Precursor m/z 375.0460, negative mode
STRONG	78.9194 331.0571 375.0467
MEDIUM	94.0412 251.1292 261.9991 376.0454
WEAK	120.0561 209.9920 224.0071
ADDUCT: [M-H]-
NEUTRAL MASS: 376.0535
FORMULA: C16H17BrN4O2
PRECURSOR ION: C16H16BrN4O2-
FRAGMENTS: 331.0571 C15H16BrN4-, 251.1292 C15H15N4-, 209.9920 C9H9BrN-, 120.0561 C6H6N3-, 94.0412 C4H4N3-, 78.9194 Br-
SMILES: O=C(O)c1ccc(CN2CCN(c3cnccn3)CC2)c(Br)c1
INSTRUMENT: Bruker timsTOF Pro 2
COLLISION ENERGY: 20/40/60 eV combined
CCS: 191.1
